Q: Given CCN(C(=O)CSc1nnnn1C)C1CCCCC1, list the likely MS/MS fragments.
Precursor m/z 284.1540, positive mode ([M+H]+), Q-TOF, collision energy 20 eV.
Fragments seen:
90.0371 (10), 118.0325 (42), 128.1437 (8), 157.0185 (17), 158.1003 (19), 200.1112 (100), 202.0765 (59), 284.1542 (23)
